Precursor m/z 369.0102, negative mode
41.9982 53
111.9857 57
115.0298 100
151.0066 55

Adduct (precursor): [M+Cl]-. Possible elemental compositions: C17H12ClFO4 (0.0 ppm), C10H6N8O6 (-0.7 ppm), C13H11ClN6OS (+1.3 ppm), C12H11N6O2PS (+1.8 ppm), C12H21Cl2FOS2 (+3.9 ppm); 56 CHNOPSFCl formulas within 5 ppm. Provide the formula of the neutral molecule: C13H11ClN6OS. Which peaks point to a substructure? 41.9982 = cyanate. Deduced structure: Cc1ncc(CNC(=O)c2ccc(-n3cnnn3)cc2Cl)s1. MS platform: Orbitrap ID-X. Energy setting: 60% (normalized).
